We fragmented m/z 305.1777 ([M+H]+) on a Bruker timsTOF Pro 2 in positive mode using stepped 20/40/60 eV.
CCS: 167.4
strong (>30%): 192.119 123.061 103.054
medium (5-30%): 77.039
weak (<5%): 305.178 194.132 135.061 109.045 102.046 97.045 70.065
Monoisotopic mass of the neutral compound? 304.1699. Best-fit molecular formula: C16H21FN4O. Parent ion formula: C16H22FN4O+. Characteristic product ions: 77.039 = phenyl. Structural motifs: tertiary amine; benzene ring; aryl fluoride. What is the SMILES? CN(C)c1noc(CN(CCc2cccc(F)c2)C2CC2)n1. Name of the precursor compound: 5-({cyclopropyl[2-(3-fluorophenyl)ethyl]amino}methyl)-N,N-dimethyl-1,2,4-oxadiazol-3-amine.
